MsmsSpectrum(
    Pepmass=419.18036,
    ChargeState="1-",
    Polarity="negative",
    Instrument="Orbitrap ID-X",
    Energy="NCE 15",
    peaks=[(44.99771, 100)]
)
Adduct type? [M+HCOO]-. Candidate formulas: C18H25F3N2O3 (+1.1 ppm), C15H30Cl2F2N4 (+1.6 ppm), C16H22N8O3 (+1.8 ppm); 34 CHNOPSFCl formulas within 5 ppm. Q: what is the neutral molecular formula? C18H25F3N2O3. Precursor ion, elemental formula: C19H26F3N2O5-. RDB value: 6. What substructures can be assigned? urea; benzene ring; trifluoromethyl. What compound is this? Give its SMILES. CC(CC1CCOC1)NC(=O)NCc1ccc(COCC(F)(F)F)cc1.
